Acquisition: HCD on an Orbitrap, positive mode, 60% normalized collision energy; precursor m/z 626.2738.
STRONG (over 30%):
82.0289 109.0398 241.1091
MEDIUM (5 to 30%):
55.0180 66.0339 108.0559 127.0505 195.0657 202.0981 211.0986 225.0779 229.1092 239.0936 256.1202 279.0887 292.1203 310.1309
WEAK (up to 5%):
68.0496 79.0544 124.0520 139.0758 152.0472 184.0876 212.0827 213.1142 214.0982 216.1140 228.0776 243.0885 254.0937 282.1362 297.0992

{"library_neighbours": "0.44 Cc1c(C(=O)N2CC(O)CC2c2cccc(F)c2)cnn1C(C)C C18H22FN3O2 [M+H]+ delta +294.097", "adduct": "[M+H]+", "formula": "C33H35N7O6", "precursor_ion": "C33H36N7O6+", "fragments": "310.1309 C16H16N5O2+; 256.1202 C13H14N5O+; 241.1091 C13H13N4O+; 239.0936 C13H11N4O+; 195.0657 C10H11O4+", "smiles": "C=CC(=O)Nc1cc(Nc2ncc(C(=O)Nc3cc(NC(=O)c4cc(OC)c(OC)c(OC)c4)ccc3C)c(NC)n2)ccc1C", "name": "CHMFL-BMX-078"}
